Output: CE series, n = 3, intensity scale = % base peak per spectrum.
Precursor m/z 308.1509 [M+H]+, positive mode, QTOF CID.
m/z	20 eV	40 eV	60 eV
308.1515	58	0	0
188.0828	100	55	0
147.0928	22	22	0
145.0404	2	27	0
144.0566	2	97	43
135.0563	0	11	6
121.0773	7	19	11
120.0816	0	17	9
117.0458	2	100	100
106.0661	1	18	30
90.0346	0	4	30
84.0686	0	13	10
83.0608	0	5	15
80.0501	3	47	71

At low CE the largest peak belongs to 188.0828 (C10H10N3O+); by high CE, 117.0458 (C7H5N2+) is largest.
1. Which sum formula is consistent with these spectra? C17H17N5O
2. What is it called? 2-methyl-6-[3-(pyridin-4-yl)piperazine-1-carbonyl]pyridine-3-carbonitrile
3. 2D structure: Cc1nc(C(=O)N2CCNC(c3ccncc3)C2)ccc1C#N
